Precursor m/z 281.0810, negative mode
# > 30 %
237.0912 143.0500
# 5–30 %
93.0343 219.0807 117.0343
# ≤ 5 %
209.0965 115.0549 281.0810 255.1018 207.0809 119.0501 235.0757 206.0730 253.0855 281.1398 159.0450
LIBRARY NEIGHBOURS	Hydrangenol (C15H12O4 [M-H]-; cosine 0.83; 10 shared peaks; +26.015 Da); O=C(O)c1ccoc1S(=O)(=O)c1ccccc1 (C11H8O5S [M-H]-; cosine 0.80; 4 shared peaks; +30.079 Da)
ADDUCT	[M-H]-
CANDIDATE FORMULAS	C5H14F4N6OS (-1.1 ppm), C12H14F4O3 (+1.3 ppm), C17H14O4 (-3.3 ppm), C8H16FN4O4P (-3.7 ppm); 22 CHNOPSFCl formulas within 5 ppm
FORMULA	C17H14O4
INSTRUMENT	Orbitrap ID-X
COLLISION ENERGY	NCE 15/20/60 merged
